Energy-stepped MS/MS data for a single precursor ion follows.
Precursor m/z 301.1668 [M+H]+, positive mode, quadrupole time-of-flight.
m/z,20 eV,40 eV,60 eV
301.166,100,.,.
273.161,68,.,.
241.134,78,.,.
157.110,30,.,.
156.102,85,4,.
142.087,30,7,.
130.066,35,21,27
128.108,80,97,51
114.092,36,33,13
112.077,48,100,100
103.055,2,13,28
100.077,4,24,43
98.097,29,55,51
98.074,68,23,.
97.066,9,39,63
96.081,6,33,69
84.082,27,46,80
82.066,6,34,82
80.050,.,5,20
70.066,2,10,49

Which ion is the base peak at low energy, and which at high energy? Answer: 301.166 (C16H21N4O2+) and 112.077 (C6H10NO+), respectively.
fragments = 156.102 C8H14NO2+; 142.087 C7H12NO2+; 128.108 C7H14NO+; 114.092 C6H12NO+; 112.077 C6H10NO+; 100.077 C5H10NO+; 98.097 C6H12N+; 97.066 C6H9O+
formula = C16H20N4O2
smiles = O(C)CC1CCCN1C(=O)Cn1cc(-c2ccccc2)nn1
